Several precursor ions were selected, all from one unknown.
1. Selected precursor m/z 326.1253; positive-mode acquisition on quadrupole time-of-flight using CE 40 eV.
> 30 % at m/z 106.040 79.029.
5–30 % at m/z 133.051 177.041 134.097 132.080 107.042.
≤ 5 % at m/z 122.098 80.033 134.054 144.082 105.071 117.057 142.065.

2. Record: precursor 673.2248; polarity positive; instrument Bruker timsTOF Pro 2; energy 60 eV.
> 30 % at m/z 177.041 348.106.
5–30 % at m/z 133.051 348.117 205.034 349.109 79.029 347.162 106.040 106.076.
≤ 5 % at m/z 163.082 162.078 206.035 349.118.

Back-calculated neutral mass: 325.1180 from 326.1253 as [M+H]+; 325.1178 from 673.2248 as [2M+Na]+.
Formula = C16H15N5O3
Fragments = from the [2M+Na]+ precursor, 177.041 C7H5N4O2+, 133.051 C6H5N4+, 79.029 C4H3N2+
Smiles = Cc1cccc(NC(=O)Cn2c(-c3ncccn3)noc2=O)c1C
